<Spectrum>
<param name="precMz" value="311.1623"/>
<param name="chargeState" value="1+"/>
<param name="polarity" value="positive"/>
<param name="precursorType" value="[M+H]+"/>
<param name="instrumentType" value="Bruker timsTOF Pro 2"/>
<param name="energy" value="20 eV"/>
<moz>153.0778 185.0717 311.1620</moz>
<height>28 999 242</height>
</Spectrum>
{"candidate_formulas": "C16H18N6O (+2.6 ppm), C8H19F5N6O (+3.1 ppm), C14H28FO2PS (+6.0 ppm); 33 CHNOPSFCl formulas within 10 ppm", "formula": "C16H18N6O", "fragments": "185.0717 C11H9N2O+", "smiles": "Cc1cc(C(=O)N(C)Cc2ncnn2C)nn1-c1ccccc1"}
